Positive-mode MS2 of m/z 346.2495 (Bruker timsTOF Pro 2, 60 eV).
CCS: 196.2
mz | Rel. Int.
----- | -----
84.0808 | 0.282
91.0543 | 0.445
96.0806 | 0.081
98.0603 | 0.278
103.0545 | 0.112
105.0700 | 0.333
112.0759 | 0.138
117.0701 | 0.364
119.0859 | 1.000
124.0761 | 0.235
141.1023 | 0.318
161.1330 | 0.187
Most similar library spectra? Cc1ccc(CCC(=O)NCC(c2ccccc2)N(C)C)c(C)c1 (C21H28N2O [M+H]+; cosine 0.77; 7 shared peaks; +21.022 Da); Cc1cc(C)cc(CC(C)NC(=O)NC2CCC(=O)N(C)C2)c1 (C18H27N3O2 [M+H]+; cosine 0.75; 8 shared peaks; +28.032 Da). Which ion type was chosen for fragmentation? [M+H]+. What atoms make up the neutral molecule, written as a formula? C20H31N3O2. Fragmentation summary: 141.1023 C7H13N2O+; 119.0859 C9H11+; 117.0701 C9H9+; 105.0700 C8H9+; 91.0543 C7H7+. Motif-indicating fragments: 91.0543 = benzyl/tropylium, 84.0808 = tetrahydropyridinium (piperidine type). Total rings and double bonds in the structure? 7. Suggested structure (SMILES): CC(C)Cc1ccc(C(C)NC(=O)CN2CCCC(C(N)=O)C2)cc1.
